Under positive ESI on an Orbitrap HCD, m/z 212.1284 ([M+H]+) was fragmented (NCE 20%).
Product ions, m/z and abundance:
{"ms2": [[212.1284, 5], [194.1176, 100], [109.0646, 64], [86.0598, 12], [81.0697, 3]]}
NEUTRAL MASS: 211.1208
FORMULA: C11H17NO3
SMILES: O=C(O)C1CCCCC1N1CCCC1=O
